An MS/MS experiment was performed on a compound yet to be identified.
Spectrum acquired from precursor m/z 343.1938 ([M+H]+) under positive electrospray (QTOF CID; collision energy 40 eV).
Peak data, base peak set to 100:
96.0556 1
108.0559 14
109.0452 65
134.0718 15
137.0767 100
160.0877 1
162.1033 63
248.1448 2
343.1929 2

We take [M+H]+, so the intact neutral weighs 343.1938 - 1.0073 = 342.1865 Da.
41 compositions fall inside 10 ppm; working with C19H23FN4O (+2.7 ppm; RDBE 10).
Interpreting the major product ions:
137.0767 C9H10F+, loss of C10H14N4O
134.0718 C7H8N3+, loss of C12H16FNO
109.0452 C7H6F+, loss of C12H18N4O; fluorobenzyl
108.0559 C5H6N3+, loss of C14H18FNO
Taken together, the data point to CC(C)(C(=O)NC1CCCN(c2ncccn2)C1)c1ccccc1F (C19H23FN4O).
